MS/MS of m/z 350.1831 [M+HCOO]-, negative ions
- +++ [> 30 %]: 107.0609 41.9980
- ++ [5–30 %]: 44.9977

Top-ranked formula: C15H23N5O2. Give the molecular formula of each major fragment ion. 107.0609 C6H7N2-; 41.9980 CNO-. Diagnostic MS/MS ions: 41.9980 = cyanate. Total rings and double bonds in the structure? 7. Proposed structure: CNC(=O)CN1CCC(NC(=O)Nc2ccnc(C)c2)CC1. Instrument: Orbitrap ID-X. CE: NCE 60%.
